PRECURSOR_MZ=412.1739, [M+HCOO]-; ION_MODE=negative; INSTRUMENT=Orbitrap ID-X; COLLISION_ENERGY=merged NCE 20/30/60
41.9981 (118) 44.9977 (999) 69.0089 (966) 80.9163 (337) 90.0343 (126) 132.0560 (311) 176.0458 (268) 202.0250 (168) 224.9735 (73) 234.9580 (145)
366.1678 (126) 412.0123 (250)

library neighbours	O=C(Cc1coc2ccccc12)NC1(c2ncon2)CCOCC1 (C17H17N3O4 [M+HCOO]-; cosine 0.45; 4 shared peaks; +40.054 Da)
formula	C18H21N7O2
fragments	176.0458 C8H6N3O2-, 132.0560 C7H6N3-, 69.0089 C2HN2O-
smiles	c1(C(=O)NCC2CCCN(Cc3ncon3)C2)cccc(-n2cncn2)c1
